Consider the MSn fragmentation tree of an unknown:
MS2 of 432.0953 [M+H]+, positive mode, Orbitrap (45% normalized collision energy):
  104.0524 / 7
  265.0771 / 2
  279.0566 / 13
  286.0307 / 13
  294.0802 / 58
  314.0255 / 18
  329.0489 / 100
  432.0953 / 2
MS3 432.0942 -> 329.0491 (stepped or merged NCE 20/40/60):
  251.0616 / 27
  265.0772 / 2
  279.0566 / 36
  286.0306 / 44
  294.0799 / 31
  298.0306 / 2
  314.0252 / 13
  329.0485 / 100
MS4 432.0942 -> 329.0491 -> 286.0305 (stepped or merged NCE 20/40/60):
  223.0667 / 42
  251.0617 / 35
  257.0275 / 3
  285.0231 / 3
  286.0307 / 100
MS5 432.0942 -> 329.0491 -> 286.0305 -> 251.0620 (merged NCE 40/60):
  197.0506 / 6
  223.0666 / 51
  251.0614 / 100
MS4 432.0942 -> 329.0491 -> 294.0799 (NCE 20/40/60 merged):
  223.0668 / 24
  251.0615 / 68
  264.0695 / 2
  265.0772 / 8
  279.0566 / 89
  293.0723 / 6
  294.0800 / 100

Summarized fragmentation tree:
C21H20ClFN3O2S+ -(C4H9NS)-> C17H11ClFN2O2+ -(C2H3O)-> C15H8ClFN2O+ -(Cl)-> C15H8FN2O+
C21H20ClFN3O2S+ -(C4H9NS)-> C17H11ClFN2O2+ -(Cl)-> C17H11FN2O2+
Formula: C21H19ClFN3O2S
Smiles: COc1ccc(Nc2c(C(=O)N3CCSCC3)cnc3ccc(F)cc23)cc1Cl
